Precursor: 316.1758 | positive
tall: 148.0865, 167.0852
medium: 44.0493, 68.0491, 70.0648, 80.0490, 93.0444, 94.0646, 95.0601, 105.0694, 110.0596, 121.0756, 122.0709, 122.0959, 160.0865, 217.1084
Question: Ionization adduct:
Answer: [M+H]+
Question: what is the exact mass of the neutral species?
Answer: 315.1695
Question: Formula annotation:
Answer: C16H21N5O2
Question: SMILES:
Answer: Cc1ccc(N2CC(N(C)C(=O)Cc3c(C)noc3C)C2)nn1
Question: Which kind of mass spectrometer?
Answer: Orbitrap ID-X
Question: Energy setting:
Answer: 60% (normalized)
